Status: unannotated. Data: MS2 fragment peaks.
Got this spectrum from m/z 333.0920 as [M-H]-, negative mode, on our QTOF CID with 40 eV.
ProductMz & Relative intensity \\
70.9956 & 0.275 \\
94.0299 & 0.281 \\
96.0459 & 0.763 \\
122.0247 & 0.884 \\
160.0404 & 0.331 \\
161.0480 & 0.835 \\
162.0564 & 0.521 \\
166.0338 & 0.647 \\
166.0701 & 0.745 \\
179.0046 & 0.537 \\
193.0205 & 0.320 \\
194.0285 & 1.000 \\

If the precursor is [M-H]-, then M = 333.0920 + 1.0073 = 334.0993 Da.
Mass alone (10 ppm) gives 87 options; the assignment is C16H18N2O4S, error +1.6 ppm, RDBE 9.
Reading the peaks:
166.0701 C9H12NS-, loss of C7H5NO4
166.0338 C8H8NOS-, loss of C8H9NO3
122.0247 C6H4NO2-, loss of C10H13NO2S
96.0459 C5H6NO-, loss of C11H11NO3S
94.0299 C5H4NO-, loss of C11H13NO3S
Answer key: 5-{[(2-cyclopentyl-4-methyl-1,3-thiazol-5-yl)formamido]methyl}furan-2-carboxylic acid (C16H18N2O4S); SMILES Cc1nc(C2CCCC2)sc1C(=O)NCc1ccc(C(=O)O)o1
